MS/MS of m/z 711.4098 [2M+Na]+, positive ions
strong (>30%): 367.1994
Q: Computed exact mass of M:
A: 344.2100
Q: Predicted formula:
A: C20H28N2O3
Q: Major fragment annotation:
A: 367.1994 C20H28N2NaO3+
Q: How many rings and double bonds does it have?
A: 8
Q: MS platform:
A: Bruker timsTOF Pro 2
Q: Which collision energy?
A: 40 eV
Q: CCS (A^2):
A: 247.6
